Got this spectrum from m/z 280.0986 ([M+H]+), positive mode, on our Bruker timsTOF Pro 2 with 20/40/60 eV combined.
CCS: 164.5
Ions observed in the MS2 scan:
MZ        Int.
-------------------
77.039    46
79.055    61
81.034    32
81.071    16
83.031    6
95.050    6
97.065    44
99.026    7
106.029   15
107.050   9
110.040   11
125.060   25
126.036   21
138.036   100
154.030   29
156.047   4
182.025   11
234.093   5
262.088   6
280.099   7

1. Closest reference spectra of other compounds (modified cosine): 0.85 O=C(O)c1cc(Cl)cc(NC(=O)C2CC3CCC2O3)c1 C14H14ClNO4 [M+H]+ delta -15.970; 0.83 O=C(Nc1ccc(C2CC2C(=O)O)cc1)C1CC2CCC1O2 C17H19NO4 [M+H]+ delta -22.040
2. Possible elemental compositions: C6H16ClF2N5O3 (+1.3 ppm), C14H14FNO4 (+2.3 ppm), C14H17NO3S (-5.7 ppm), C9H17N3O5S (+8.7 ppm); 28 CHNOPSFCl formulas within 10 ppm
3. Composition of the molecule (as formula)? C14H14FNO4
4. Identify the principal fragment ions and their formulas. 154.030 C7H5FNO2+, 138.036 C7H5FNO+, 97.065 C6H9O+
5. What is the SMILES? O=C(O)c1ccc(NC(=O)C2CC3CCC2O3)c(F)c1
6. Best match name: 3-fluoro-4-{7-oxabicyclo[2.2.1]heptane-2-amido}benzoic acid
